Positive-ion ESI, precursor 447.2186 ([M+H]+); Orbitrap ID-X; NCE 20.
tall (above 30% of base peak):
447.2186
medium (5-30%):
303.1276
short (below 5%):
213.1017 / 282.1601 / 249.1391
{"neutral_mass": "446.2118", "formula": "C26H27FN4O2", "groups": "amide; lactam; tertiary amine; benzene ring; pyridine; aryl fluoride", "smiles": "O=C(c1nccc2ccccc12)N1CCCN(C2CCN(Cc3ccc(F)cc3)C2=O)CC1", "name": "1-[(4-FLUOROPHENYL)METHYL]-3-[4-(ISOQUINOLINE-1-CARBONYL)-1,4-DIAZEPAN-1-YL]PYRROLIDIN-2-ONE"}
